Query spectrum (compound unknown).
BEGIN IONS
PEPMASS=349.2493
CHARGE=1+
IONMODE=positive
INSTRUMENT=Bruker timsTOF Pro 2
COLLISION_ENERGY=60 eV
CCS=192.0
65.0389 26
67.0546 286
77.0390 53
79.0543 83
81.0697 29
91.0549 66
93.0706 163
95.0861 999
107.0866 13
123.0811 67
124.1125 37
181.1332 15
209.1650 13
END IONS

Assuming [M+H]+, what neutral mass results? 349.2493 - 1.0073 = 348.2420 Da.
formula_candidates=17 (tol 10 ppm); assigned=C20H32N2O3; error=+2.1 ppm; rdbe=6
Fragment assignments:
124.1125 C8H14N+, loss of C12H19NO3
123.0811 C8H11O+, loss of C12H22N2O2
95.0861 C7H11+, loss of C13H22N2O3
93.0706 C7H9+, loss of C13H24N2O3
91.0549 C7H7+, loss of C13H26N2O3
79.0543 C6H7+, loss of C14H26N2O3
77.0390 C6H5+, loss of C14H28N2O3
67.0546 C5H7+, loss of C15H26N2O3
In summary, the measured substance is COC(C)C(=O)N1CC2(CCC2)CC1CNC(=O)C12CCCCC1C2, of composition C20H32N2O3.
